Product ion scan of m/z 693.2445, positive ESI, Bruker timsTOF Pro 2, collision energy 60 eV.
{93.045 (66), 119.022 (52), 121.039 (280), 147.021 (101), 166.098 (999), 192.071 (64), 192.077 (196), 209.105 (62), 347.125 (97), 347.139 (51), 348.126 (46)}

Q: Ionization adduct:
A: [2M+H]+
Q: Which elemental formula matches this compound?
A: C17H19ClN4O2
Q: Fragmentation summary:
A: 192.077 C9H10N3O2+; 166.098 C8H12N3O+; 121.039 C6H5N2O+; 119.022 C6H3N2O+; 93.045 C5H5N2+
Q: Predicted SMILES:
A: CC(NC(=O)Nc1ccnc(C(=O)N(C)C)c1)c1ccc(Cl)cc1
